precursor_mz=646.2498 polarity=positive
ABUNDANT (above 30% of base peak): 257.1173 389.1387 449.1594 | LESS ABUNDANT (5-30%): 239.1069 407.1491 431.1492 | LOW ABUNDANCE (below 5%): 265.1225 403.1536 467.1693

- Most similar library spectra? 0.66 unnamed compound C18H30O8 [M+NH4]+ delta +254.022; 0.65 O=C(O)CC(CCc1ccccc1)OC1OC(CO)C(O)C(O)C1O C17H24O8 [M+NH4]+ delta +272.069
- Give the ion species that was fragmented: [M+NH4]+
- Candidate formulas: C32H36O13 (+0.6 ppm), C25H33F5N4O9 (-1.3 ppm), C26H32N10O7S (-2.6 ppm), C33H35ClF6O3 (-3.1 ppm), C22H38Cl2N8O9 (+3.3 ppm); 449 CHNOPSFCl formulas within 5 ppm
- Give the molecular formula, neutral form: C32H36O13
- Fragment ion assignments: 449.1594 C26H25O7+, 431.1492 C26H23O6+, 389.1387 C24H21O5+
- Which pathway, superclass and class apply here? Terpenoids / Monoterpenoids
- Elucidated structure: C1(=O)CC2C(=COC(OC3OC(CO)C(O)C(O)C3O)C2=CC)C(=O)OCCc2ccc(O)c(c2)Oc2ccc(cc2)CCO1
- List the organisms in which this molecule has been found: Fraxinus uhdei
- MS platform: Orbitrap ID-X
- Collision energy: NCE 20%
